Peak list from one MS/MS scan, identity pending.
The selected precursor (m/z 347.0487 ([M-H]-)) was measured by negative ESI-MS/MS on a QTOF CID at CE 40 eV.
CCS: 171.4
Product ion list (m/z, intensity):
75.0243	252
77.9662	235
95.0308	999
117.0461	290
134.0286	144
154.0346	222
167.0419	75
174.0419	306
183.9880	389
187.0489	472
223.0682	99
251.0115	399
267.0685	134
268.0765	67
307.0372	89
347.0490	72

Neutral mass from [M-H]-: 347.0487 + 1.0073 = 348.0560 Da.
There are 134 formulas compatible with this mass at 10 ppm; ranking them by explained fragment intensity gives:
C15H16F3O2PS -0.3 ppm, 100%
C9H10F2N8O3S -1.4 ppm, 100%
C14H12F4N2O2S +1.2 ppm, 98%
C12H9FN8O2S +1.9 ppm, 98%
C11H13F5N2O3S -2.1 ppm, 98%
Tied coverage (C14H12F4N2O2S / C15H16F3O2PS). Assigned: C14H12F4N2O2S | +1.2 ppm | RDBE 8
Proposed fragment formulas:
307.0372 C14H9F2N2O2S-, loss of F2H2
268.0765 C14H10F4N-, loss of HNO2S
267.0685 C14H9F4N-, loss of H2NO2S
251.0115 C8H6F3N2O2S-, loss of C6H5F
183.9880 C7H3FNO2S-, loss of C7H8F3N
77.9662 NO2S-, loss of C14H11F4N
75.0243 C6H3-, loss of C8H8F4N2O2S
Here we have 4-{[(2-fluorophenyl)methyl]amino}-2-(trifluoromethyl)benzene-1-sulfonamide, C14H12F4N2O2S, whose SMILES is NS(=O)(=O)c1ccc(NCc2ccccc2F)cc1C(F)(F)F.
